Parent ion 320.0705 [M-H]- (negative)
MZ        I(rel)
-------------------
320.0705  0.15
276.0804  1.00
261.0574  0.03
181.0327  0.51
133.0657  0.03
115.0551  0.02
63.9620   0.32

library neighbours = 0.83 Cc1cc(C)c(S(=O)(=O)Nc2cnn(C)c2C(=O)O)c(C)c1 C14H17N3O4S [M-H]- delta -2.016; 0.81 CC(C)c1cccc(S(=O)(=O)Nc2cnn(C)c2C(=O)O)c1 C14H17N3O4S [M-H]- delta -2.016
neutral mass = 321.0783
formula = C14H15N3O4S
smiles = Cn1ncc(NS(=O)(=O)c2ccc3c(c2)CCC3)c1C(=O)O
instrument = Orbitrap ID-X
collision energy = merged NCE 20/30/60
